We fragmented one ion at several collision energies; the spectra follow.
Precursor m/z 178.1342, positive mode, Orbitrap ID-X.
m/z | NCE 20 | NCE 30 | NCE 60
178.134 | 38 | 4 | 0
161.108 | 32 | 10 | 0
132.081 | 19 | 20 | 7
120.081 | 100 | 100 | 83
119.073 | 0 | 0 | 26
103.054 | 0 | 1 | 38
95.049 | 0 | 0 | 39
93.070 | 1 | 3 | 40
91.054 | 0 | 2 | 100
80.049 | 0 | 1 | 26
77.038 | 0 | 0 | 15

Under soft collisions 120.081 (C8H10N+) leads; under hard collisions 91.054 (C7H7+) leads.
Question: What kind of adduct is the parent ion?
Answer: [M+H]+
Question: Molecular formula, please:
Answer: C10H15N3
Question: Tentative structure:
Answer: CC(N)=NCc1cccc(CN)c1
